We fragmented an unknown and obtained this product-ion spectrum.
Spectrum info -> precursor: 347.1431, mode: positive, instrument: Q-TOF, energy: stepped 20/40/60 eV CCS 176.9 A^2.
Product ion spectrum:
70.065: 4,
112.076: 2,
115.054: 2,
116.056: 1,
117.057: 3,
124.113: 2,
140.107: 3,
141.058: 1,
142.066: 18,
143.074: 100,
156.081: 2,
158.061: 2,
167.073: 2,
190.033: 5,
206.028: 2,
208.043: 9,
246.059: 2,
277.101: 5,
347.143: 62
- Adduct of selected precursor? [M+H]+
- Which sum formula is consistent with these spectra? C18H22N2O3S
- Report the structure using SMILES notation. Cc1ccc(S(=O)(=O)N(CC2CCOC2)C2CC2)c2cccnc12
